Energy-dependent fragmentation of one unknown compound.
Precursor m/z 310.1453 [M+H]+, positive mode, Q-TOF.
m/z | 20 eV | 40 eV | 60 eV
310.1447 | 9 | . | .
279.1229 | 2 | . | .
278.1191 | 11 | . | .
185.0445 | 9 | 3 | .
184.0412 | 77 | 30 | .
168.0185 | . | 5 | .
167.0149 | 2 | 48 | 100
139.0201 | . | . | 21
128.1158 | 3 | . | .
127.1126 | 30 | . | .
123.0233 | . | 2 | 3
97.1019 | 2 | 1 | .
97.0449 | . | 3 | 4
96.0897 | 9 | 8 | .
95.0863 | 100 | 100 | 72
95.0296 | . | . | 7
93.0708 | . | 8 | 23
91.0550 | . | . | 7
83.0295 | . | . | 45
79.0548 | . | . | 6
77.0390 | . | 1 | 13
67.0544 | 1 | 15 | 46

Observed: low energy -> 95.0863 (C7H11+) base peak; high energy -> 167.0149 (C8H4FO3+) base peak.
Q: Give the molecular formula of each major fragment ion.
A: 278.1191 C15H17FNO3+; 184.0412 C8H7FNO3+; 167.0149 C8H4FO3+; 139.0201 C7H4FO2+; 127.1126 C8H15O+; 95.0863 C7H11+; 77.0390 C6H5+; 67.0544 C5H7+
Q: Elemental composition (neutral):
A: C16H20FNO4
Q: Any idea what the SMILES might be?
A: COCC1(NC(=O)c2ccc(C(=O)O)cc2F)CCCCC1
